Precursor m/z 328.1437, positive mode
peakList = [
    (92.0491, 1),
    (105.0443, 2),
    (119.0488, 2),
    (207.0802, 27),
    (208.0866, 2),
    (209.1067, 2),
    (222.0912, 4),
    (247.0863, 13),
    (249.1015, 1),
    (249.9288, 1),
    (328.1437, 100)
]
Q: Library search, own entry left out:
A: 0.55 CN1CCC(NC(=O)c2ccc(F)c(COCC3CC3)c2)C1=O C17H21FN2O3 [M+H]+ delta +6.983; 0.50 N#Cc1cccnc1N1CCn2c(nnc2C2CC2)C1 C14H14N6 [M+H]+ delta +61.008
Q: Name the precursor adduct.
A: [M+H]+
Q: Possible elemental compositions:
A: C21H17N3O (-2.3 ppm), C13H19ClFN7 (-3.1 ppm), C8H16F3N9O2 (-4.5 ppm), C14H22N3O4P (+5.0 ppm); 20 CHNOPSFCl formulas within 5 ppm
Q: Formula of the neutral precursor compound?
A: C21H17N3O
Q: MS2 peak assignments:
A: 247.0863 C16H11N2O+, 222.0912 C15H12NO+, 207.0802 C15H11O+
Q: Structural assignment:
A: c1ccc(C2=NN3C(C2)c2ccccc2OC3c2cccnc2)cc1
Q: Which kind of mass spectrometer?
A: Orbitrap ID-X
Q: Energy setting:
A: NCE 20%
